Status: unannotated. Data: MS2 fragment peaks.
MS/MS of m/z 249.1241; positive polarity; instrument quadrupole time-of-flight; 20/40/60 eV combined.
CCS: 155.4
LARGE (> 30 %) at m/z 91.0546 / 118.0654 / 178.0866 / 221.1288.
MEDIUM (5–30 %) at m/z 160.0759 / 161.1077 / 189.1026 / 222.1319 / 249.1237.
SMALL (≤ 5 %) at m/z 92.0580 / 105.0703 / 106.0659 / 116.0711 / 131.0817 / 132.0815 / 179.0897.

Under [M+H]+, neutral M equals 249.1241 - 1.0073 = 248.1168 Da.
Only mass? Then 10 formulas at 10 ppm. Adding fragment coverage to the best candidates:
C13H16N2O3 +2.9 ppm, 93%
C11H18F2N2S +3.8 ppm, 24%
C11H13FN6 -7.0 ppm, 36%
C7H17N6O2P +7.1 ppm, 63%
C13H16F4 -8.0 ppm, 23%
C13H16N2O3 was retained as the molecular formula: +2.9 ppm, RDBE 7, best fragment agreement.
Here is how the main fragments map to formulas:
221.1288 C12H17N2O2+, loss of carbon monoxide (CO)
189.1026 C11H13N2O+, loss of acetic acid (C2H4O2)
178.0866 C10H12NO2+, loss of C3H5NO
161.1077 C10H13N2+, loss of C3H4O3
160.0759 C10H10NO+, loss of C3H7NO2
131.0817 C5H11N2O2+, loss of C8H6O
118.0654 C8H8N+, loss of C5H9NO3
116.0711 C5H10NO2+, loss of C8H7NO
91.0546 C7H7+, loss of C6H10N2O3; benzyl/tropylium
Candidate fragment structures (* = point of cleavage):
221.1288 *NCCN(CCC(=O)O)C(*)c1ccccc1
189.1026 *CN1CCNC(=O)C1c1ccccc1
178.0866 *C(c1ccccc1)N(*)CCC(=O)O
160.0759 *CCNC(=O)C(*)c1ccccc1
So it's N1CCN(CCC(=O)O)C(c2ccccc2)C1=O, which fits C13H16N2O3.
